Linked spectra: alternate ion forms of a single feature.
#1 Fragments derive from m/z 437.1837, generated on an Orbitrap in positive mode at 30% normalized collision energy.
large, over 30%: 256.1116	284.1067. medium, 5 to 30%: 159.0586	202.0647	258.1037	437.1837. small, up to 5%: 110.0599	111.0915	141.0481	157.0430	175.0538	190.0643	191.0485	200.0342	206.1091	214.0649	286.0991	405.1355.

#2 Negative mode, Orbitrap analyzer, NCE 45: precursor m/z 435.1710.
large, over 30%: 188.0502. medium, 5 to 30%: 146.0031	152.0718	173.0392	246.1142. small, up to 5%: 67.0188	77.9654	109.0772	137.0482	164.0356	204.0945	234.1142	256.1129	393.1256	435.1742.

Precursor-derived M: 436.1764 from 437.1837 as [M+H]+, 436.1783 from 435.1710 as [M-H]-.
1. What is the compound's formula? C20H28N4O5S
2. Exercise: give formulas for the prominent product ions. from the [M-H]- precursor, 246.1142 C14H16NO3-; 188.0502 C6H10N3O2S-; 173.0392 C6H9N2O2S-; 152.0718 C8H10NO2-; 146.0031 C3H4N3O2S-
3. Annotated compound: N-(3,5-DIMETHOXYPHENYL)-1-{[1-(PROPAN-2-YL)-1H-IMIDAZOL-4-YL]SULFONYL}PIPERIDINE-4-CARBOXAMIDE
4. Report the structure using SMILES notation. COc1cc(NC(=O)C2CCN(S(=O)(=O)c3cn(C(C)C)cn3)CC2)cc(OC)c1
